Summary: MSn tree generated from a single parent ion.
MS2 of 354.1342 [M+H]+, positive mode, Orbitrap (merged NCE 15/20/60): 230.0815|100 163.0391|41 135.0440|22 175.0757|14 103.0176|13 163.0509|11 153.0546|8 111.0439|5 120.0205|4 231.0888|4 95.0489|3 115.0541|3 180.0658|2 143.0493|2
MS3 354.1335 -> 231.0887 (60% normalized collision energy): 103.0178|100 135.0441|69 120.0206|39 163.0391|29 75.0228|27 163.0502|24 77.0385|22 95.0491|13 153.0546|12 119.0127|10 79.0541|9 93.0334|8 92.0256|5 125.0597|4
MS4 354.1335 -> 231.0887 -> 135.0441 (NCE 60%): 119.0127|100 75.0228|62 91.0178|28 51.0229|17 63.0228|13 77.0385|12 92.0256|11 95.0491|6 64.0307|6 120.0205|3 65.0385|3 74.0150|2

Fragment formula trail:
C20H20NO5+ -(C7H7O2)-> C13H13NO3+ -(C5H6NO)-> C8H7O2+
formula	C20H19NO5
smiles	COC(=O)c1ccc(C(=O)NCC#CCOc2ccccc2OC)cc1
